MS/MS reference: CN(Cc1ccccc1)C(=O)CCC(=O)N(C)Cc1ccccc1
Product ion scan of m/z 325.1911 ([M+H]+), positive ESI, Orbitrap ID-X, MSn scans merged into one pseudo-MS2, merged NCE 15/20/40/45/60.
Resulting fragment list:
mass:325.191, height:5, ann:C20H25N2O2+; mass:204.102, height:38, ann:C12H14NO2+; mass:147.092, height:2; mass:91.054, height:100, ann:C7H7+; mass:65.039, height:18; mass:63.023, height:2; mass:51.023, height:2
